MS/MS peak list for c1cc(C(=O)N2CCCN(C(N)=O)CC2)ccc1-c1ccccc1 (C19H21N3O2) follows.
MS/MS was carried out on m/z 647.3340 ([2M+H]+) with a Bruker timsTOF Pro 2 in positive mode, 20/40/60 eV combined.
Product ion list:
>30%: 181.0651 [C13H9O+], 324.1714 [C19H22N3O2+]. 5-30%: 281.1650 [C18H21N2O+], 307.1439 [C19H19N2O2+]. <5%: 179.0629.
Collision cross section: 249.2
